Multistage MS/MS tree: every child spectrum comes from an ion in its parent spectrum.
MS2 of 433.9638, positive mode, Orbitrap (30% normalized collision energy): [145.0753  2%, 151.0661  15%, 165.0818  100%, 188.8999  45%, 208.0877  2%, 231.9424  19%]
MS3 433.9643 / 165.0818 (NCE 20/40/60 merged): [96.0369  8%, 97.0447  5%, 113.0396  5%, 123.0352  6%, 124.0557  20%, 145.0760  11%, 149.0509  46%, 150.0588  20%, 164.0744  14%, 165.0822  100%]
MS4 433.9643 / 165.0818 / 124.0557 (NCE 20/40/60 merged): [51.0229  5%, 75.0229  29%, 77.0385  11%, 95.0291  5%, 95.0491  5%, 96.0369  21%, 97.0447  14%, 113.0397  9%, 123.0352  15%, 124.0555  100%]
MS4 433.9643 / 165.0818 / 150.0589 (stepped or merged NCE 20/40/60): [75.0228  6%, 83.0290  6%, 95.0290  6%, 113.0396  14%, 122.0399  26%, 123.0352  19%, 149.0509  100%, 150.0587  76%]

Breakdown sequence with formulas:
C14H14BrFN3O3S2+, minus C5H4BrNO3S2 gives C9H10FN2+, minus C2H3N gives C7H7FN+
C14H14BrFN3O3S2+, minus C5H4BrNO3S2 gives C9H10FN2+, minus CH3 gives C8H7FN2+
Question: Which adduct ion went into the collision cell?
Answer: [M+H]+
Question: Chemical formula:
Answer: C14H13BrFN3O3S2
Question: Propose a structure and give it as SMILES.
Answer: CN1c2ccc(F)cc2N(CCNC(=O)c2cc(Br)cs2)S1(=O)=O
